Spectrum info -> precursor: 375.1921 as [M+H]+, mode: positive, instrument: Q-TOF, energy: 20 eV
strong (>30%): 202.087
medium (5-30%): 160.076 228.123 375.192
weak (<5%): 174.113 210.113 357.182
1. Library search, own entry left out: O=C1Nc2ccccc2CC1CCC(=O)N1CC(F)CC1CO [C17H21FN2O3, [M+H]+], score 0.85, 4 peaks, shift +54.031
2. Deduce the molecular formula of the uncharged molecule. C20H26N2O5
3. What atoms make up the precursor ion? C20H27N2O5+
4. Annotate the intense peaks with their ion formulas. 228.123 C11H18NO4+; 210.113 C11H16NO3+; 202.087 C12H12NO2+; 160.076 C10H10NO+
5. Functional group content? carboxylic acid; amide; lactam; benzene ring
6. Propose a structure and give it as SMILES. O=C(O)CCN(CC1CCCO1)C(=O)CCN1C(=O)CCc2ccccc21
